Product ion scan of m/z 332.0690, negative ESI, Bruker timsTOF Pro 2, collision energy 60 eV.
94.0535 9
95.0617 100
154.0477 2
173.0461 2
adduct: [M-H]-
neutral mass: 333.0759
formula: C13H14F3N3O2S
fragments: 95.0617 C5H7N2-; 94.0535 C5H6N2-
smiles: Cc1ccc(C(F)(F)F)cc1NS(=O)(=O)c1c(C)n[nH]c1C
name: 3,5-dimethyl-N-[2-methyl-5-(trifluoromethyl)phenyl]-1H-pyrazole-4-sulfonamide
